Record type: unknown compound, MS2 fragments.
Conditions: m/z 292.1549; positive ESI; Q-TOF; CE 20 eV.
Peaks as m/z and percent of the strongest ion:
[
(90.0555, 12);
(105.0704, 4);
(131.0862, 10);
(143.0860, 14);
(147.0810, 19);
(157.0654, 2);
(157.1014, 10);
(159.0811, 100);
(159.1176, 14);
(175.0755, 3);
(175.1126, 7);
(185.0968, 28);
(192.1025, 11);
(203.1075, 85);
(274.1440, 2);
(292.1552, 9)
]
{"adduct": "[M+H]+", "neutral_mass": "291.1471", "precursor_ion": "C16H22NO4+", "fragments": "203.1075 C13H15O2+, 185.0968 C13H13O+, 159.0811 C11H11O+, 147.0810 C10H11O+, 143.0860 C11H11+", "formula": "C16H21NO4", "rdbe": "7", "groups": "carboxylic acid; amide; benzene ring", "smiles": "Cc1ccc(C2OCCCC2C(=O)N(C)CC(=O)O)cc1"}
